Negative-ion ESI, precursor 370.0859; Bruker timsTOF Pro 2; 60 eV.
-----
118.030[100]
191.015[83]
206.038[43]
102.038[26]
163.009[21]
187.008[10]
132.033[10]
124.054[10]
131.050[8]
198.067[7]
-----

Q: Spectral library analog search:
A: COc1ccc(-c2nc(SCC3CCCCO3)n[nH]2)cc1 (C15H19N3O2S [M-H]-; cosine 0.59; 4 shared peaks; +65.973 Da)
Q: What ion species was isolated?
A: [M-H]-
Q: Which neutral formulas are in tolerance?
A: C18H17N3O4S (-2.2 ppm), C22H9N7 (+3.3 ppm), C13H15ClFN7O3 (+6.2 ppm), C13H23ClNO7P (+8.4 ppm); 125 CHNOPSFCl formulas within 10 ppm
Q: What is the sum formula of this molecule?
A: C18H17N3O4S
Q: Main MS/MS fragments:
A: 206.038 C9H8N3OS-, 132.033 C7H4N2O-
Q: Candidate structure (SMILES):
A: COc1cccc(-c2nnc(SC3CCOC3=O)n2Cc2ccco2)c1
Q: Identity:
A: 3-({4-[(furan-2-yl)methyl]-5-(3-methoxyphenyl)-4H-1,2,4-triazol-3-yl}sulfanyl)oxolan-2-one
